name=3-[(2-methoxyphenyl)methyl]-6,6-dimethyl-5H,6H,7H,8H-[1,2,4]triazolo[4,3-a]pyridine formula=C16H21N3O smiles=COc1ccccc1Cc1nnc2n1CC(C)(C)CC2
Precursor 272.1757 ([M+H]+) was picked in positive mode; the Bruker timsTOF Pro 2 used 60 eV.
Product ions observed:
(77.0396 0.23);
(91.0554 1.00);
(95.0488 0.29);
(96.0563 0.15);
(107.0517 0.32);
(108.0571 0.23);
(116.0518 0.15);
(121.0660 0.27);
(134.0718 0.21);
(136.0877 0.18);
(148.0877 0.69);
(172.0877 0.17);
(184.0881 0.15);
(189.0905 0.21);
(242.1296 0.73)
